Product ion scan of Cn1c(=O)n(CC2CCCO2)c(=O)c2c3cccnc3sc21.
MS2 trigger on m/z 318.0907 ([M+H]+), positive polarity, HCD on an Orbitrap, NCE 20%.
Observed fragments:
67.0540 [5] "C5H7+"
85.0645 [4] "C5H9O+"
132.0804 [6]
234.0328 [100] "C10H8N3O2S+"
288.0797 [2] "C14H14N3O2S+"
300.0797 [12] "C15H14N3O2S+"
318.0900 [78] "C15H16N3O3S+"
